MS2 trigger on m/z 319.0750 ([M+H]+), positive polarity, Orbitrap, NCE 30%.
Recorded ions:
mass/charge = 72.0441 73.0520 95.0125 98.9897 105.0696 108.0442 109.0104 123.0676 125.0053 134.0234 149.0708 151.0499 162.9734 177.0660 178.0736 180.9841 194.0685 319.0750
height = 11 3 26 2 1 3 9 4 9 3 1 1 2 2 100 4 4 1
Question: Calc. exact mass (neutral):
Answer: 318.0674
Question: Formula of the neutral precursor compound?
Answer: C15H14N2O4S
Question: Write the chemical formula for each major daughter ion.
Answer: 178.0736 C9H10N2O2+; 134.0234 C7H4NO2+; 125.0053 C6H5OS+; 108.0442 C6H6NO+
Question: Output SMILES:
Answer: CN(C)c1oc(-c2ccco2)nc1S(=O)(=O)c1ccccc1
